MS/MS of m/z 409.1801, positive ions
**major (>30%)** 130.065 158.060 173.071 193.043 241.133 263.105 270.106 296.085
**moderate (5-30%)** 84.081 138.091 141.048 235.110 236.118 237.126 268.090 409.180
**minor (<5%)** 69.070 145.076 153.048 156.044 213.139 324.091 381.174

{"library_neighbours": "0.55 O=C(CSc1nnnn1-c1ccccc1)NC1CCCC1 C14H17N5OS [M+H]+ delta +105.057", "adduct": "[M+H]+", "formula": "C21H24N6OS", "fragments": "324.091 C16H14N5OS+; 153.048 C7H9N2S+; 141.048 C6H9N2S+; 84.081 C5H10N+; 69.070 C5H9+", "smiles": "n1nn(-c2ccccc2)c(CSc2nc(C)cc(C)n2)c1C(=O)NC1CCCC1", "instrument": "Orbitrap ID-X", "collision_energy": "30% (normalized)"}
